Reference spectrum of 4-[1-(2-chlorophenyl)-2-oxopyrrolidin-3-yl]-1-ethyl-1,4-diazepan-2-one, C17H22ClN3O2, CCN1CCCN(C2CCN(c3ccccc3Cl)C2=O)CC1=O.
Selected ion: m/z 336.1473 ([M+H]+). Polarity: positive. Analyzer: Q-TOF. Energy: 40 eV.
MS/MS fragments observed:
strong (>30%): 72.081 [C4H10N+] 140.026 [C7H7ClN+] 209.085 [C11H14ClN2+] 237.080 [C12H14ClN2O+] 251.096 [C13H16ClN2O+]
medium (5-30%): 84.081 [C5H10N+] 86.097 [C5H12N+] 138.011 [C7H5ClN+] 141.139 [C8H17N2+] 166.043 [C9H9ClN+] 169.135 [C9H17N2O+] 194.038 [C10H9ClNO+] 223.064 [C11H12ClN2O+] 223.100 [C12H16ClN2+]
weak (<5%): 124.076 [C7H10NO+] 192.022 [C10H7ClNO+]
Ion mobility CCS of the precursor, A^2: 173.8
